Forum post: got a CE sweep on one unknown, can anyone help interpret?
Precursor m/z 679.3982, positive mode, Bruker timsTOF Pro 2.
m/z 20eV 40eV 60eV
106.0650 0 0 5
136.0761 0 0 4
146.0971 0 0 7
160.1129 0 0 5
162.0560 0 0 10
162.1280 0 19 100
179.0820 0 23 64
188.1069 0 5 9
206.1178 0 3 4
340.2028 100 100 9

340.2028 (C20H26N3O2+) dominates at low energy and 162.1280 (C11H16N+) at high energy.
Question: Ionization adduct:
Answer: [2M+H]+
Question: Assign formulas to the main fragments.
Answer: 340.2028 C20H26N3O2+; 179.0820 C9H11N2O2+; 162.1280 C11H16N+
Question: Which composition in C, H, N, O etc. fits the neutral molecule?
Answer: C20H25N3O2
Question: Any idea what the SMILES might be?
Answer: CCc1c(C(=O)N2CC(C(C)C)c3ccccc32)[nH]c(C)c1C(N)=O
